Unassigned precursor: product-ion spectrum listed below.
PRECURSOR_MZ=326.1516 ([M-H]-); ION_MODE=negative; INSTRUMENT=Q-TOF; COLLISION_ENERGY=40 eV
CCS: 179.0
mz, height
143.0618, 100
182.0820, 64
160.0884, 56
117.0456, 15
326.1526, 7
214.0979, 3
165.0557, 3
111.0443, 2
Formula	C18H21N3O3
Smiles	CC(NC(=O)C1CC2(CC(C(=O)O)C2)C1)c1nc2ccccc2[nH]1
Name	6-{[1-(1H-1,3-benzodiazol-2-yl)ethyl]carbamoyl}spiro[3.3]heptane-2-carboxylic acid
